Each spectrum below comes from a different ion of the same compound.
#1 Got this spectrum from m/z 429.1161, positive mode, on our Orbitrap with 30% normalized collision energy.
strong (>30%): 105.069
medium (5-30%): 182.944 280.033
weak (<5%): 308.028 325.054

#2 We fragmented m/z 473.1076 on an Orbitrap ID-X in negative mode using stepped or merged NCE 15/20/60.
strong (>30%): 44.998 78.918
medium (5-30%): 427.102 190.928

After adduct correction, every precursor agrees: 428.1088 from 429.1161 as [M+H]+; 428.1094 from 473.1076 as [M+HCOO]-.
formula	C22H25BrN2O2
fragments	from the [M+H]+ precursor, 325.054 C14H18BrN2O2+, 308.028 C14H15BrNO2+, 280.033 C13H15BrNO+, 182.944 C7H4BrO+, 105.069 C8H9+
smiles	c1ccc(C)c(CNC(=O)C2(C)CCCN(C(=O)c3ccccc3Br)C2)c1
name	1-(2-bromobenzoyl)-3-methyl-N-[(2-methylphenyl)methyl]piperidine-3-carboxamide
